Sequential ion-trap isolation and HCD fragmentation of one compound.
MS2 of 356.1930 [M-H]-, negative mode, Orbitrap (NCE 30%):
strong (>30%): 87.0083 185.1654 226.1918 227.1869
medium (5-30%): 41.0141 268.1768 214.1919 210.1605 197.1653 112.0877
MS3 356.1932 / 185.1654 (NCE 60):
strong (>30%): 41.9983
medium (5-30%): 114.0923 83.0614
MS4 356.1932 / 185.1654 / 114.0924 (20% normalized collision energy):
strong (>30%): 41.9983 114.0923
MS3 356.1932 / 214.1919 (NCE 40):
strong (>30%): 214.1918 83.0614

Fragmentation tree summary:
C15H26N5O5-, minus C5H5N3O4 gives C10H21N2O-, minus C4H9N gives C6H12NO-
C15H26N5O5-, minus C4H2N2O4 gives C11H24N3O-
Which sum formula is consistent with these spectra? C15H27N5O5. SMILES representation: CC(C)CC(NC(=O)C1OC1C(=O)O)C(=O)NCCCCN=C(N)N.
